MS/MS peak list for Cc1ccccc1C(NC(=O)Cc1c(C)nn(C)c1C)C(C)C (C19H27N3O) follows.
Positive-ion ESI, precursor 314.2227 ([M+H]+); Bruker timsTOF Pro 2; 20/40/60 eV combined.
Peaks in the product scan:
314.223 (Intensität 100)[C19H28N3O+] 168.114 (Intensität 5)[C8H14N3O+] 147.117 (Intensität 5)[C11H15+] 123.092 (Intensität 36)[C7H11N2+] 119.086 (Intensität 6) 109.076 (Intensität 3)[C6H9N2+] 105.070 (Intensität 85)[C8H9+] 103.055 (Intensität 5)[C8H7+] 91.054 (Intensität 3)[C7H7+] 82.065 (Intensität 15)[C5H8N+] 79.054 (Intensität 6)[C6H7+] 77.039 (Intensität 6)[C6H5+]
